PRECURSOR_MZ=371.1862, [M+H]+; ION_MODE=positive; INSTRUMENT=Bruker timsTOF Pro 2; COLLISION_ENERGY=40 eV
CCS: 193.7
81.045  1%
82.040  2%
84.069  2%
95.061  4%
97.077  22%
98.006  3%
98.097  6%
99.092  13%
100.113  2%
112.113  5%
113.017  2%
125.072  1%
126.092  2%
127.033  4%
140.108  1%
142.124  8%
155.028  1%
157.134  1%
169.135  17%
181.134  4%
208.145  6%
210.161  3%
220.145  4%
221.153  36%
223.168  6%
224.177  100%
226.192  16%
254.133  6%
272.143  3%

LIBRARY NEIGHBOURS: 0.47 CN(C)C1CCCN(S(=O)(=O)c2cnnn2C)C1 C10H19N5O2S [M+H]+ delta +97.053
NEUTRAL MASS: 370.1787
FORMULA: C15H26N6O3S
FRAGMENTS: 226.192 C12H24N3O+, 224.177 C12H22N3O+, 208.145 C11H18N3O+, 169.135 C9H17N2O+, 142.124 C8H16NO+, 99.092 C5H11N2+, 98.097 C6H12N+, 97.077 C5H9N2+
GROUPS: amide; tertiary amine; sulfonamide; piperazine
SMILES: Cn1nncc1S(=O)(=O)N1CCN(CC(=O)N2CCCCCC2)CC1
